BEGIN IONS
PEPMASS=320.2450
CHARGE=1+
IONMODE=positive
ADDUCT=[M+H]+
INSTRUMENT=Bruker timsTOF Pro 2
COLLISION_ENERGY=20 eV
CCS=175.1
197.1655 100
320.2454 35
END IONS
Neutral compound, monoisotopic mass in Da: 319.2372
Candidate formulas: C17H29N5O (+1.6 ppm), C14H30FN5O2 (-2.0 ppm), C16H33NO5 (+5.8 ppm); 7 CHNOPSFCl formulas within 10 ppm
Which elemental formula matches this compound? C17H29N5O
2D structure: CN(Cc1cnccn1)C(=O)NCC1CCCN(CC(C)C)C1
